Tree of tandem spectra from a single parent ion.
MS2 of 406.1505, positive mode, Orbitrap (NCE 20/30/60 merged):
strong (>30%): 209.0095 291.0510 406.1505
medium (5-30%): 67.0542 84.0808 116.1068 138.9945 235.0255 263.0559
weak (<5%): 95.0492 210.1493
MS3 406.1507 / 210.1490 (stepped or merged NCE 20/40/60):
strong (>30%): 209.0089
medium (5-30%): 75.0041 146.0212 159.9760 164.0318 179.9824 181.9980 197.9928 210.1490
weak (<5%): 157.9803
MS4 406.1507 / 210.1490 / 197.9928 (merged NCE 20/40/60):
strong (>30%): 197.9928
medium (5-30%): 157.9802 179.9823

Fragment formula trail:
C18H24ClF3N3O2+, minus C6H4ClF3N2 gives C12H20NO2+
Question: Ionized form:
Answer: [M+H]+
Question: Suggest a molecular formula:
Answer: C18H23ClF3N3O2
Question: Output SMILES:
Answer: COC1CCCN(C(=O)C2CCN(c3ncc(C(F)(F)F)cc3Cl)CC2)C1
